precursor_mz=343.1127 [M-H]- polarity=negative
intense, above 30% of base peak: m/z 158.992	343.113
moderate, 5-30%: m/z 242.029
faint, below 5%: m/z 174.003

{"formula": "C15H21FN2O4S", "fragments": "174.003 C6H5FNO2S-", "smiles": "CC1CN(C(=O)CCCNS(=O)(=O)c2ccc(F)cc2)CCO1", "instrument": "Orbitrap ID-X", "collision_energy": "20% (normalized)"}
